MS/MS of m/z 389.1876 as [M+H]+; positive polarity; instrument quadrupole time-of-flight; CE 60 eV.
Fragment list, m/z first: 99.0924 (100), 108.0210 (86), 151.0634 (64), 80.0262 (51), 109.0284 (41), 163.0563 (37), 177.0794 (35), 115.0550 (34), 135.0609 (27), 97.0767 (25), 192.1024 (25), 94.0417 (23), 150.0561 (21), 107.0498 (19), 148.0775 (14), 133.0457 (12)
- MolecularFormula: C21H25FN2O4
- Structure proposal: O=C(c1ccc(COc2ccc(F)cc2)o1)N1CCN(CC2CCOC2)CC1
